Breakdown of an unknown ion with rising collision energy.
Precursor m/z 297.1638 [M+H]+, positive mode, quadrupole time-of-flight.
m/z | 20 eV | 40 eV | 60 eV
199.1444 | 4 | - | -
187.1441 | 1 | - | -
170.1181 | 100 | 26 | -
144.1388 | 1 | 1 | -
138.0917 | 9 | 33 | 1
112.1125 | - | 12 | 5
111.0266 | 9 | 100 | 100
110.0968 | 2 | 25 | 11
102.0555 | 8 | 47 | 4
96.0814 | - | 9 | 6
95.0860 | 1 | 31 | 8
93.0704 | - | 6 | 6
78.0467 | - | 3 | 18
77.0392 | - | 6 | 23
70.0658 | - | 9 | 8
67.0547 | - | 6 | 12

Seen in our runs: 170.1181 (C9H16NO2+) tops the low-energy scan, 111.0266 (C6H7S+) tops the high-energy scan.
Which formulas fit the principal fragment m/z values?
170.1181 C9H16NO2+, 138.0917 C8H12NO+, 112.1125 C7H14N+, 111.0266 C6H7S+, 110.0968 C7H12N+, 95.0860 C7H11+, 78.0467 C6H6+, 77.0392 C6H5+
Predicted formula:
C15H24N2O2S
Structure, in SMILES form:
COCC1CCCN(C(=O)NCc2ccc(C)s2)CC1
